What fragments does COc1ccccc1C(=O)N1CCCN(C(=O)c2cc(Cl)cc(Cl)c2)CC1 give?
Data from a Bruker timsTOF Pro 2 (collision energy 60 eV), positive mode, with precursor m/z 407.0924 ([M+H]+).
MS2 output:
**tall** 135.0447,77.0387
**medium** 92.0259,79.0544
**short** 120.0211,105.0340
CCS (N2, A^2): 190.1
